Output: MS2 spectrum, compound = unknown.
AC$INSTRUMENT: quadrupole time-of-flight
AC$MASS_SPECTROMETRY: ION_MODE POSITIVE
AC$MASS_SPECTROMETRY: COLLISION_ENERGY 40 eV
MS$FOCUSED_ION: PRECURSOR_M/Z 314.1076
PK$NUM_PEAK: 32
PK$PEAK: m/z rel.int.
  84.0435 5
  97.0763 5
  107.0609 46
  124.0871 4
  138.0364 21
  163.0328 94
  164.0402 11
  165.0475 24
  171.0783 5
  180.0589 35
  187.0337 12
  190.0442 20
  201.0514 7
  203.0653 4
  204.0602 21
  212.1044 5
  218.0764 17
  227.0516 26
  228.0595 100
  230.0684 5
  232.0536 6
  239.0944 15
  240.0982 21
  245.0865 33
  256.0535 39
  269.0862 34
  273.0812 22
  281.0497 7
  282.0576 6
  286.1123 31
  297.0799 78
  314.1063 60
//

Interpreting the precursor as [M+H]+ gives M = 314.1076 - 1.0073, i.e. 313.1003 Da.
Mass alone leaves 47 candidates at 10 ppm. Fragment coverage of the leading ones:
C9H14F3N5O4 +1.7 ppm, 98%
C15H15N5OS +1.9 ppm, 98%
C13H17FN3O3P +3.7 ppm, 97%
C12H13F2N5O3 +5.4 ppm, 94%
C7H14ClF2N9O +8.1 ppm, 93%
Although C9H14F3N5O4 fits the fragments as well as C15H15N5OS does, the formula is C15H15N5OS (+1.9 ppm, RDBE 11).
The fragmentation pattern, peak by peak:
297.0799 C15H13N4OS+, loss of ammonia (H3N)
286.1123 C14H16N5S+, loss of carbon monoxide (CO)
180.0589 C8H10N3S+, loss of C7H6N2O
163.0328 C8H7N2S+, loss of C7H9N3O
107.0609 C6H7N2+, loss of C9H9N3OS
Cleaved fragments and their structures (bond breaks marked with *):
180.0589 *N(*)c1nc(C)nc2scc(C)c12
163.0328 *c1nc(C)nc2scc(C)c12
We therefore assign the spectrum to Cc1nc(O)c2c(n1)CN(c1nc(C)nc3scc(C)c13)C2, a compound of formula C15H15N5OS.
Be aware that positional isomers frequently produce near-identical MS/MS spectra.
